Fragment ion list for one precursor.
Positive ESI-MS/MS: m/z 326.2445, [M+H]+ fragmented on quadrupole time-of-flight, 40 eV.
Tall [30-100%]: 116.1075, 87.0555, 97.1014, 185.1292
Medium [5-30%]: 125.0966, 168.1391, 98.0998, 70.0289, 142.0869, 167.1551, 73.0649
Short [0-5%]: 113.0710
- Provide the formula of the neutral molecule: C17H31N3O3
- Ring/double-bond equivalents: 4
- Structural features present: amide; urea; morpholine
- Structure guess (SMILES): CC1(C)CN(C(=O)NCCNC(=O)CC2CCCCC2)CCO1
